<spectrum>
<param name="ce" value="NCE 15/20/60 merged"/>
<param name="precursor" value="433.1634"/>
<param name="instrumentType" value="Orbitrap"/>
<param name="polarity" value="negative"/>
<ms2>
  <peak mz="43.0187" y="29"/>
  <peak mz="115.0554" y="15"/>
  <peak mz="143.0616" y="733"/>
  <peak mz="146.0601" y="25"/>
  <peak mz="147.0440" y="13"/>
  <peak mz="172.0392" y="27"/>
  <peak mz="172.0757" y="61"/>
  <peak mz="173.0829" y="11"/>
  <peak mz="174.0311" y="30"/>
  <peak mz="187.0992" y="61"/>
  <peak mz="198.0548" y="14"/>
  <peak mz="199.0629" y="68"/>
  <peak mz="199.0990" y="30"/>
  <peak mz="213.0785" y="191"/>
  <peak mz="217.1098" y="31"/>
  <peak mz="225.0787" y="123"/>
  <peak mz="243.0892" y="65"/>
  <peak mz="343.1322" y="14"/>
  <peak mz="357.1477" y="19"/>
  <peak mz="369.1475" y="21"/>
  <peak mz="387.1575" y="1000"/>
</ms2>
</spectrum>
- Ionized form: [M+HCOO]-
- Composition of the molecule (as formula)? C21H20N6O2
- Enter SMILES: O=C(Nc1ccc2nc(N3CCOCC3)[nH]c2c1)c1cn[nH]c1-c1ccccc1
